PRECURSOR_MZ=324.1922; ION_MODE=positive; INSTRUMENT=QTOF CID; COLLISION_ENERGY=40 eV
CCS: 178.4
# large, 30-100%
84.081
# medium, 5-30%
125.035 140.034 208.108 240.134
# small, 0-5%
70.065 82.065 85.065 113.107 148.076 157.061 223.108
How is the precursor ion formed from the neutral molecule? [M+H]+
Give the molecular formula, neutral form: C16H25N3O4
SMILES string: COCc1nocc1C(=O)NC1CCN(C(=O)CC(C)C)CC1
